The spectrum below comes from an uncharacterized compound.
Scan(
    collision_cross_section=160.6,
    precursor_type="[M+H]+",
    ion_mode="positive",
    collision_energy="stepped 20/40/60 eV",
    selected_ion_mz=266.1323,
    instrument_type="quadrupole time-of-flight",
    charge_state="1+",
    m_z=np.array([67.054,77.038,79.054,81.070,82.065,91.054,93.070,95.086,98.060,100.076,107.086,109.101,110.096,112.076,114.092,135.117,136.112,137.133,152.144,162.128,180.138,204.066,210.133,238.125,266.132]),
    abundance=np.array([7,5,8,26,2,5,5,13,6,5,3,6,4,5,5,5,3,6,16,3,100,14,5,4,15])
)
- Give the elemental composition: C13H19N3OS
- Elucidated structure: CC1CCN(C(=O)c2cnns2)C2CCCCC12
